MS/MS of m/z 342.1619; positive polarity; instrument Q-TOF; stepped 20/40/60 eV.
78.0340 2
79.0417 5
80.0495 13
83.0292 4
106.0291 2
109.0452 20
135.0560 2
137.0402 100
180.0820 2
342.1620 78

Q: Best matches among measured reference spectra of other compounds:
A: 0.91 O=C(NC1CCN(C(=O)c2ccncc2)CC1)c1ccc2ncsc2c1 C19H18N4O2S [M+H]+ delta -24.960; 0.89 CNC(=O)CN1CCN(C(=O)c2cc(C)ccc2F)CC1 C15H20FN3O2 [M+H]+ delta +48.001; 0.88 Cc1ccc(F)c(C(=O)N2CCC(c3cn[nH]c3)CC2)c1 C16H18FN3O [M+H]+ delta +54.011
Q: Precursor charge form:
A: [M+H]+
Q: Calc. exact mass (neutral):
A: 341.1540
Q: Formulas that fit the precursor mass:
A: C19H20FN3O2 (+2.0 ppm), C9H21F2N9OS (-3.4 ppm), C14H26F2NO4P (-6.2 ppm), C17H28NO2PS (-9.4 ppm); 47 CHNOPSFCl formulas within 10 ppm
Q: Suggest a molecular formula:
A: C19H20FN3O2
Q: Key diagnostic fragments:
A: 109.0452 = fluorobenzyl
Q: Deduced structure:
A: Cc1ccc(F)c(C(=O)N2CCCN(C(=O)c3ccncc3)CC2)c1
